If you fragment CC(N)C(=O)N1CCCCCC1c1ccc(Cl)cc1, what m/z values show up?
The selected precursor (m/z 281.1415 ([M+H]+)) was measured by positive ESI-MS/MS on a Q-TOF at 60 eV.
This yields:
89.0385 22
99.0000 8
103.0548 4
115.0548 63
116.0622 68
125.0157 100
128.0622 3
129.0695 4
130.0781 3
151.0309 6
Ion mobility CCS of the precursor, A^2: 165.0
